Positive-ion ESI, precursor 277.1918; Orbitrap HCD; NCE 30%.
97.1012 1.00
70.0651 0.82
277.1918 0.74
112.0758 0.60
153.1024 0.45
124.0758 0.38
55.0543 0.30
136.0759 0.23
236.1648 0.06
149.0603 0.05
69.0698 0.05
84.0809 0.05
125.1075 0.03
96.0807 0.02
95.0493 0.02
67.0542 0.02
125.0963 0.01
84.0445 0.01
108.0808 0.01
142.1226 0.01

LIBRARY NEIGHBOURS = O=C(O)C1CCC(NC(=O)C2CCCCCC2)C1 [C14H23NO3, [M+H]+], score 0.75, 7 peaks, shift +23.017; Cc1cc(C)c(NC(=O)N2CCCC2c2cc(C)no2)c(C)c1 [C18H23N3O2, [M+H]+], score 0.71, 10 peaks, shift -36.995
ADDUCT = [M+H]+
FORMULA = C16H24N2O2
PRECURSOR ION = C16H25N2O2+
FRAGMENTS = 153.1024 C8H13N2O+, 136.0759 C8H10NO+, 124.0758 C7H10NO+, 112.0758 C6H10NO+, 97.1012 C7H13+, 70.0651 C4H8N+, 69.0698 C5H9+, 55.0543 C4H7+
DIAGNOSTIC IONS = 70.0651 = pyrrolinium (proline/pyrrolidine immonium)
SMILES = Cc1cc(C2CCCN2C(=O)C2CCCCCC2)on1
